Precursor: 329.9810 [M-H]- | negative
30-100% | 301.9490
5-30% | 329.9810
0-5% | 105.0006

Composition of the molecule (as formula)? C12H14BrNO3S
Fragment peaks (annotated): 301.9490 C10H9BrNO3S-
Substructures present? sulfonamide, benzene ring, aryl bromide
Can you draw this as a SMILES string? O=S(=O)(NC1CCOc2c(Br)cccc21)C1CC1
Compound: N-(8-bromo-3,4-dihydro-2H-1-benzopyran-4-yl)cyclopropanesulfonamide
Instrument: Bruker timsTOF Pro 2
Which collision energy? 20 eV
Collision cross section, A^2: 164.3
